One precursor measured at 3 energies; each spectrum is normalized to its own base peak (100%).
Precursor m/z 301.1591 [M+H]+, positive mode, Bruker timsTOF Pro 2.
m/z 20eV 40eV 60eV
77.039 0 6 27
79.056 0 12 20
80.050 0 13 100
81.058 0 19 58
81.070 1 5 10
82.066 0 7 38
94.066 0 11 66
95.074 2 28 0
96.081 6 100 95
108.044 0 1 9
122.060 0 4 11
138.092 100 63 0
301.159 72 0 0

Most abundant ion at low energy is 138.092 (C8H12NO+); at high energy it is 80.050 (C5H6N+).
Formula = C14H24N2O3S
Smiles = CC(C)C1(S(=O)(=O)NC(C)Cc2c(C)noc2C)CC1
